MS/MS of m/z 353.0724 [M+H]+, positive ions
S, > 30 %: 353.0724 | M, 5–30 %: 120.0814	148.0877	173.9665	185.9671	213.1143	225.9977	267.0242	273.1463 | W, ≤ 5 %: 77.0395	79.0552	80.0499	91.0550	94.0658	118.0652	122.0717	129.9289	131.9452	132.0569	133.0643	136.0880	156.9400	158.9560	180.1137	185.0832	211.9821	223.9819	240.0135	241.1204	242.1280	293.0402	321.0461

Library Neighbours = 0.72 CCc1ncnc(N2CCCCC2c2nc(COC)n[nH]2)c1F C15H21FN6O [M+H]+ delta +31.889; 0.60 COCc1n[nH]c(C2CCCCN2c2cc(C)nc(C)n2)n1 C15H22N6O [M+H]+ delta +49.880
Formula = C13H17BrN6O
Fragments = 273.1463 C13H17N6O+, 225.9977 C8H9BrN3+, 185.9671 C5H5BrN3+
Rdbe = 8
Smiles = COCc1n[nH]c(C2CCCCN2c2ncncc2Br)n1
Instrument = Bruker timsTOF Pro 2
Collision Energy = stepped 20/40/60 eV
Ccs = 174.2
